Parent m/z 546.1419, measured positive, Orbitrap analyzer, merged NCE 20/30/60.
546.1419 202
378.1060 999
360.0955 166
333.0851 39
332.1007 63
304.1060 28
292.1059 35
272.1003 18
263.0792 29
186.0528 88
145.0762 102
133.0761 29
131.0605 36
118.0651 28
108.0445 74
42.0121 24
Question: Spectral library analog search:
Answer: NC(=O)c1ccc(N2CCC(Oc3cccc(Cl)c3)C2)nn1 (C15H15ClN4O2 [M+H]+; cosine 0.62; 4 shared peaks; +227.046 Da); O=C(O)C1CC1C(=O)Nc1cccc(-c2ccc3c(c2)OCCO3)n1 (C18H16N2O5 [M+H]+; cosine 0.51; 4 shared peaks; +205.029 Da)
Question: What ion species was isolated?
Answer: [M+H]+
Question: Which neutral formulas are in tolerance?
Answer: C19H30ClF2N5O5S2 (+0.2 ppm), C25H22F3N5O4S (+0.3 ppm), C13H33Cl2N9O6S2 (-4.8 ppm); 296 CHNOPSFCl formulas within 5 ppm
Question: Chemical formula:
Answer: C25H22F3N5O4S
Question: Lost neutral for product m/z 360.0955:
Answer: C7H10N2O2S
Question: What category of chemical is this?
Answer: Pyrazolylpyridines
Question: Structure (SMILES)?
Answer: CS(=O)(=O)c1ccc(CNC(=O)c2cc(-c3ccnn3C)c(C)n(-c3cccc(C(F)(F)F)c3)c2=O)nc1
